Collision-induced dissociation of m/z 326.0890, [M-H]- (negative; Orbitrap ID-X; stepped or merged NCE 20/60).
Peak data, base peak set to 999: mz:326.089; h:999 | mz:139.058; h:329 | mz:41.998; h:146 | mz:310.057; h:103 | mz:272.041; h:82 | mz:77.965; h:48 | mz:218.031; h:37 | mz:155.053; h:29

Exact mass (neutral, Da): 327.0963. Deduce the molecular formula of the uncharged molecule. C15H21NO3S2. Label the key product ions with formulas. 310.057 C14H16NO3S2-; 139.058 C8H11S-; 41.998 CNO-. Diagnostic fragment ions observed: 41.998 = cyanate. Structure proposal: s1c(C(C)(C)C)ccc1S(=O)(=O)NC(=O)C1CC=CCC1.
